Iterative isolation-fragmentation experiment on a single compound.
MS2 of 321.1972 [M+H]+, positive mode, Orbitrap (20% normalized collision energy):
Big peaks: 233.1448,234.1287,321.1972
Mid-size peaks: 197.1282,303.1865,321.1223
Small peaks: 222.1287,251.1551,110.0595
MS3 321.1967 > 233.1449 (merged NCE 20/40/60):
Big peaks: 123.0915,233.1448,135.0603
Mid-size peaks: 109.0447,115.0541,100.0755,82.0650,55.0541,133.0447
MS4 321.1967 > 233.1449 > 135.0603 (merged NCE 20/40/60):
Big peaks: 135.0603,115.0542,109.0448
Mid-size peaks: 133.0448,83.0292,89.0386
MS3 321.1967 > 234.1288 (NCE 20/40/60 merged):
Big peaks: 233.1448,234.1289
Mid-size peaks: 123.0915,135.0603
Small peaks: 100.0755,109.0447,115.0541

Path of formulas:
C18H26FN2O2+ -(C4H8O2)-> C14H18FN2+ -(C5H10N2)-> C9H8F+
C18H26FN2O2+ -(C4H9NO)-> C14H17FNO+
formula	C18H25FN2O2
smiles	CC(C)C(=O)NCC(Cc1cccc(F)c1)N1CCCCC1=O
